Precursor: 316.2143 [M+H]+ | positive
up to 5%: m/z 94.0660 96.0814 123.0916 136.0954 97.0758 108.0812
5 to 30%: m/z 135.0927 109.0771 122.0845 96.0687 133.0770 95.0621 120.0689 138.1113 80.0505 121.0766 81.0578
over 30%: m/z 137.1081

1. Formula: C17H25N5O
2. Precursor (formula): C17H26N5O+
3. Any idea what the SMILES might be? Cc1cn2c(n1)CCC(NC(=O)C(C)c1c(C)nn(C)c1C)C2
4. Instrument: Bruker timsTOF Pro 2
5. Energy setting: 60 eV
